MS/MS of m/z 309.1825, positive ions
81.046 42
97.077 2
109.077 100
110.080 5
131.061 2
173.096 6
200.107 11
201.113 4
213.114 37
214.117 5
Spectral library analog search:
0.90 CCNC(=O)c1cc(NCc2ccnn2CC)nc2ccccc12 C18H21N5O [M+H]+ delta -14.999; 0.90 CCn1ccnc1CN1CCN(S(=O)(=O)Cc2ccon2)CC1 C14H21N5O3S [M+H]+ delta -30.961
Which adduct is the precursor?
[M+H]+
Molecular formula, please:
C17H20N6
Precursor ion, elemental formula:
C17H21N6+
Annotate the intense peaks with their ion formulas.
213.114 C12H13N4+, 109.077 C6H9N2+, 81.046 C4H5N2+
Best-matching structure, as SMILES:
CCn1cc(CNc2cccc(-c3nc(C4CC4)n[nH]3)c2)cn1
Instrument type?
Bruker timsTOF Pro 2
Energy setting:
40 eV
CCS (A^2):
170.5
